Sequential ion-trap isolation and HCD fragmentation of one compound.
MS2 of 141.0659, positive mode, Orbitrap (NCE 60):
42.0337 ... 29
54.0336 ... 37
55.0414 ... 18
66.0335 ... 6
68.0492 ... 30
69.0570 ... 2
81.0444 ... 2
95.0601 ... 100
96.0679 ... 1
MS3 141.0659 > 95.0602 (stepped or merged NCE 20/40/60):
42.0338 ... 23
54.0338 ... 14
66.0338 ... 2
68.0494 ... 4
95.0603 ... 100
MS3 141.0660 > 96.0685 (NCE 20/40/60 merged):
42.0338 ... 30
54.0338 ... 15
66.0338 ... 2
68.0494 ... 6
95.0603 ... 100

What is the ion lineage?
C6H9N2O2+ -(CH2O2)-> C5H7N2+
C6H9N2O2+ -(CHO2)-> C5H8N2+
Question: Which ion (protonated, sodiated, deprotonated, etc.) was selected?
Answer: [M+H]+
Question: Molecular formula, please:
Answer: C6H8N2O2
Question: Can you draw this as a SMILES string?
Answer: Cn1cc(CC(=O)O)cn1
Question: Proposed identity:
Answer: 2-(1-methyl-1H-pyrazol-4-yl)acetic acid
